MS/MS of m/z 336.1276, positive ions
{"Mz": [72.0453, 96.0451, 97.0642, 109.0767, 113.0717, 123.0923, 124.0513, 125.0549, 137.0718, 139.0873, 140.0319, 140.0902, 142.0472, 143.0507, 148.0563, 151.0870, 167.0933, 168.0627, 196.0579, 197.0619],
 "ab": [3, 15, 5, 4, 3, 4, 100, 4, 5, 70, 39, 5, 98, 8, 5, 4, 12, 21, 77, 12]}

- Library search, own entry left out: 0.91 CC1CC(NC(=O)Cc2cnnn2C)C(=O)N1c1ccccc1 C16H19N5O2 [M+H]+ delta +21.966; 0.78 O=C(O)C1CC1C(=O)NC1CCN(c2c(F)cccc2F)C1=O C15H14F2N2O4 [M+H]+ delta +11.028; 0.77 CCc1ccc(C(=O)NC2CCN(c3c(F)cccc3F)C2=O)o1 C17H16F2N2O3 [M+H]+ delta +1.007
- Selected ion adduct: [M+H]+
- Enter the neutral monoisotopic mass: 335.1194
- Proposed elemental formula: C15H15F2N5O2
- Major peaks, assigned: 196.0579 C10H8F2NO+, 142.0472 C7H6F2N+, 140.0319 C7H4F2N+
- Calc. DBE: 10
- State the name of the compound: N-[1-(2,6-difluorophenyl)-2-oxopyrrolidin-3-yl]-2-(1-methyl-1H-1,2,3-triazol-5-yl)acetamide
- SMILES: Cn1nncc1CC(=O)NC1CCN(c2c(F)cccc2F)C1=O
- MS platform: Bruker timsTOF Pro 2
- CE: 40 eV
- CCS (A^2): 176.9
